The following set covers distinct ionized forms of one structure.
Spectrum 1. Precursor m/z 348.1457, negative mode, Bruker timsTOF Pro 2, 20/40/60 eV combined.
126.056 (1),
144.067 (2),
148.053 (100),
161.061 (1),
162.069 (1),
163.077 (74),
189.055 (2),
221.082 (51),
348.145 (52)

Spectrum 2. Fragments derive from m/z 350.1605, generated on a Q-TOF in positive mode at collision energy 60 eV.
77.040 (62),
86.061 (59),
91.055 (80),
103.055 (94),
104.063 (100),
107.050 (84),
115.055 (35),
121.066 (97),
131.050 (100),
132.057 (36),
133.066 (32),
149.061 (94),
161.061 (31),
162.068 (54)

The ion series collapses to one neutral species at 349.1530 from 348.1457 as [M-H]-; 349.1532 from 350.1605 as [M+H]+.
FORMULA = C18H23NO6
FRAGMENTS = from the [M+H]+ precursor, 149.061 C9H9O2+, 131.050 C9H7O+, 121.066 C8H9O+, 104.063 C8H8+, 103.055 C8H7+
NAME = 2-(4-{2-[2-methoxy-4-(prop-1-en-1-yl)phenoxy]acetyl}morpholin-2-yl)acetic acid
SMILES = CC=Cc1ccc(OCC(=O)N2CCOC(CC(=O)O)C2)c(OC)c1
